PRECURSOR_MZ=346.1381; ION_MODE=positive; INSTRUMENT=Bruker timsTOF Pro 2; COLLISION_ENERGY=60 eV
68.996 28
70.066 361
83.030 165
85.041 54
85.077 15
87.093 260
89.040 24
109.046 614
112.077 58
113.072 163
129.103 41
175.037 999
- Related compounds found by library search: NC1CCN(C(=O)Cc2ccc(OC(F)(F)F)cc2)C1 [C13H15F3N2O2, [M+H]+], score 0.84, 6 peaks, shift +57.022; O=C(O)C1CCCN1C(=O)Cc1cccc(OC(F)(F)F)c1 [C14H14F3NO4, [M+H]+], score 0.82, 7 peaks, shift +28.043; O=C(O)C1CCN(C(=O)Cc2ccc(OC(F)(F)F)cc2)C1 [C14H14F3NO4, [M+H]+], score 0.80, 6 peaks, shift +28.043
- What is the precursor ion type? [M+H]+
- Formulas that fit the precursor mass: C15H18F3N3O3 (+2.3 ppm), C20H24ClNS (-2.8 ppm), C14H23ClF3NO3 (-3.0 ppm), C10H25ClN5O4P (-7.1 ppm), C20H18F3NO (-9.3 ppm); 66 CHNOPSFCl formulas within 10 ppm
- Suggest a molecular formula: C15H18F3N3O3
- Assign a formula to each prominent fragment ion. 175.037 C8H6F3O+; 87.093 C4H11N2+; 70.066 C4H8N+
- Candidate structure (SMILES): C(C)(=O)N1CCC(NC(=O)NCc2cccc(OC(F)(F)F)c2)C1
